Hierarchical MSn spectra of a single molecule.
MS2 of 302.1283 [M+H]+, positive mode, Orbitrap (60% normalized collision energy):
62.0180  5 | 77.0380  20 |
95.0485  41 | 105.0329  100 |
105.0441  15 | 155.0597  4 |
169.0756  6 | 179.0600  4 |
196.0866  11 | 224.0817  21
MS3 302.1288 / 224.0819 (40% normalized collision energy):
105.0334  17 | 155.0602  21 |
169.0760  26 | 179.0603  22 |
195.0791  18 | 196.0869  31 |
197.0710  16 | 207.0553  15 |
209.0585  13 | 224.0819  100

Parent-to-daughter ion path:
C19H16N3O+, minus C6H6 gives C13H10N3O+
{"formula": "C19H15N3O", "smiles": "Cc1c(C#N)c(N)c(C(=O)c2ccccc2)n1-c1ccccc1"}
